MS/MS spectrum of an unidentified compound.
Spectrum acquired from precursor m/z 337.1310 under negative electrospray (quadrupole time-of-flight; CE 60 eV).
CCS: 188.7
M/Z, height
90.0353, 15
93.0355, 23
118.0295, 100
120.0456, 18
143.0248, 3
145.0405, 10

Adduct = [M-H]-
Neutral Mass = 338.1379
Precursor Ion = C18H17N4O3-
Fragments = 120.0456 C7H6NO-; 118.0295 C7H4NO-; 93.0355 C6H5O-
Formula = C18H18N4O3
Rdbe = 12
Groups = amide, lactam, aniline nitrogen, benzene ring, pyridine, pyrrolidine
Smiles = O=C1COc2c(cccc2C(=O)NC2CCN(c3ccccn3)C2)N1
Name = 3-oxo-N-[1-(pyridin-2-yl)pyrrolidin-3-yl]-3,4-dihydro-2H-1,4-benzoxazine-8-carboxamide
